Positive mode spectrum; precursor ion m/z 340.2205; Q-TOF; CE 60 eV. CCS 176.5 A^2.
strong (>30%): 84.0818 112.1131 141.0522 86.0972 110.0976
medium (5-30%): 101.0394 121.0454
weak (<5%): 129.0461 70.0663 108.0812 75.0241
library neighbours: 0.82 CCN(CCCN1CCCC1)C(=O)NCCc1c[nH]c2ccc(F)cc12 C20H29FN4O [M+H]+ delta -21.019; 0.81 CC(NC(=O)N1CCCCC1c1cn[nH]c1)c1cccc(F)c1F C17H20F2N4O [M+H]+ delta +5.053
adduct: [M+H]+
formula: C18H27F2N3O
precursor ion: C18H28F2N3O+
smiles: CCN(CCCN1CCCC1)C(=O)NCCc1ccc(F)cc1F
